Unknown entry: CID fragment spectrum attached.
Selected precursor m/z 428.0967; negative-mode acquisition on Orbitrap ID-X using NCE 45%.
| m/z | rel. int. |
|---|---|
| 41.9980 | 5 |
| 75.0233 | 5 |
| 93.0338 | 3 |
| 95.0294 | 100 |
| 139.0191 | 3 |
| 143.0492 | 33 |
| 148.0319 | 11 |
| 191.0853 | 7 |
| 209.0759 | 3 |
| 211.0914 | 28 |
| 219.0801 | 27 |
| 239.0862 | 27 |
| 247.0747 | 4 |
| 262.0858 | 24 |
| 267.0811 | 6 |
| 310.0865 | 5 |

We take [M-H]-, so the intact neutral weighs 428.0967 + 1.0073 = 429.1040 Da.
Mass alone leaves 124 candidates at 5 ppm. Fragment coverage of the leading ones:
C12H18F3N7O5S -0.6 ppm, 100%
C16H21FN5O4PS +0.9 ppm, 100%
C22H20FNO5S -1.5 ppm, 100%
Explained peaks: C22H20FNO5S ties C12H18F3N7O5S. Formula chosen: C22H20FNO5S (-1.5 ppm, RDBE 13).
Reading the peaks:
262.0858 C17H12NO2-, loss of C5H7FO3S
219.0801 C16H11O-, loss of C6H8FNO4S
211.0914 C15H12F-, loss of C7H7NO5S
143.0492 C10H7O-, loss of C12H12FNO4S
95.0294 C6H4F-, loss of C16H15NO5S
Result: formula C22H20FNO5S, SMILES Cc1ccc(C(O)=C2C(=O)C(=O)N(C3CCS(=O)(=O)C3)C2c2ccccc2F)cc1
